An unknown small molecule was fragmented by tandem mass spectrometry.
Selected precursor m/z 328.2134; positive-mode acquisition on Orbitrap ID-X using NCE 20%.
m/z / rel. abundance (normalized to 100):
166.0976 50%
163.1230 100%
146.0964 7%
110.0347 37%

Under [M+H]+, neutral M equals 328.2134 - 1.0073 = 327.2061 Da.
Searched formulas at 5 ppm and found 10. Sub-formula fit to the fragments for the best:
C18H25N5O +0.7 ppm, 100%
C15H26FN5O2 -2.8 ppm, 100%
C16H30N3O2P -4.4 ppm, 100%
Parsimony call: C18H25N5O (+0.7 ppm, RDBE 9) beats C15H26FN5O2, which covers the fragments equally but needs more heteroatom kinds.
Proposed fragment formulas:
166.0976 C8H12N3O+, loss of C10H14N2
163.1230 C10H15N2+, loss of C8H11N3O
146.0964 C10H12N+, loss of C8H14N4O
110.0347 C4H4N3O+, loss of C14H22N2
Proposed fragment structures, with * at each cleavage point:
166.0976 *C(=O)Nc1cnn(C(C)(C)C)c1
163.1230 *N1CCN(C)c2ccccc2C1
146.0964 *CCN(C)c1ccccc1C*
110.0347 *C(=O)Nc1cnn(*)c1
These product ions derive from CN1CCN(C(=O)Nc2cnn(C(C)(C)C)c2)Cc2ccccc21, molecular formula C18H25N5O.
